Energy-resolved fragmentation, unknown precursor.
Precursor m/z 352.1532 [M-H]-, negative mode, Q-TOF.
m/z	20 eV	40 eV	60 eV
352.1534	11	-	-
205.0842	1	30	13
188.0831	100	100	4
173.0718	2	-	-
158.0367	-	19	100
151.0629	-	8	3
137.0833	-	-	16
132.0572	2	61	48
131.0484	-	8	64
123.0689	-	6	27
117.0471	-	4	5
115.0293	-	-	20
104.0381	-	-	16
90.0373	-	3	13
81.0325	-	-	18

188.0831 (C10H10N3O-) rules the low-energy spectrum, and 158.0367 (C8H4N3O-) rules the high-energy one.
1. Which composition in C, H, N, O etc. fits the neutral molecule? C17H19N7O2
2. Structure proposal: CCC(=O)Nc1cccc(-c2noc(C3Cn4cnnc4CN3C)n2)c1
